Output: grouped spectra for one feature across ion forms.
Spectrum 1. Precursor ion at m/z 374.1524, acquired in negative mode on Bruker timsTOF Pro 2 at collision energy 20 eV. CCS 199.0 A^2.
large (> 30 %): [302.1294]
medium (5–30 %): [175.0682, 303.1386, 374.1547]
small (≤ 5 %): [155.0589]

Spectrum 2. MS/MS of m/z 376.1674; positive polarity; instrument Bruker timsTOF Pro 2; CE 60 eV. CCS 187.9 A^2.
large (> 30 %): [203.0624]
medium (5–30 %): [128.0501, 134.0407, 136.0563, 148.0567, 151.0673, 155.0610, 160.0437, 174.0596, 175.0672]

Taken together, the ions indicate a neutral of 375.1597 from 374.1524 as [M-H]-, 375.1601 from 376.1674 as [M+H]+.
What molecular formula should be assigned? C19H22FN3O4. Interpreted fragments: from the [M+H]+ precursor, 203.0624 C11H8FN2O+; 175.0672 C10H8FN2+; 174.0596 C10H7FN2+; 160.0437 C9H5FN2+. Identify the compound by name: 3-{1-[1-(2-fluorophenyl)-5-methyl-1H-pyrazol-4-yl]-N-(oxan-4-yl)formamido}propanoic acid. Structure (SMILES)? Cc1c(C(=O)N(CCC(=O)O)C2CCOCC2)cnn1-c1ccccc1F.
